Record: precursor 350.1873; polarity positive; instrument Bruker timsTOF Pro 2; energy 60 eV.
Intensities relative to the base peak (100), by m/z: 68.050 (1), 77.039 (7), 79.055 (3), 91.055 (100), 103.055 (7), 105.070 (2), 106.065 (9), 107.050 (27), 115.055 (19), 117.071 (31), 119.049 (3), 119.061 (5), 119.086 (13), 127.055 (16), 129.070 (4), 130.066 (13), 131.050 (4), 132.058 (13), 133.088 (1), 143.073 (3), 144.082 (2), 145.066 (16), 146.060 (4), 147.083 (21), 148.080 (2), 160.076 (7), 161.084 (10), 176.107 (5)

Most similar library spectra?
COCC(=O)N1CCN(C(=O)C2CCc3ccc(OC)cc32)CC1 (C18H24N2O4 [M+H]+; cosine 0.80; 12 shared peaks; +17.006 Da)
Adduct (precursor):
[M+H]+
Which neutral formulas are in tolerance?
C21H23N3O2 (+2.9 ppm), C14H20FN9O (+7.3 ppm), C14H28FN5S2 (+8.6 ppm), C15H28ClN3O4 (+9.1 ppm); 38 CHNOPSFCl formulas within 10 ppm
What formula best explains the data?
C21H23N3O2
Which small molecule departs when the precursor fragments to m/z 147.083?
C11H13N3O
Any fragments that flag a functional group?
91.055 = benzyl/tropylium
Substructure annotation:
secondary amine; benzene ring
Structure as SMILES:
n1oc(CNC2CCc3ccccc3OC2)nc1CCc1ccccc1
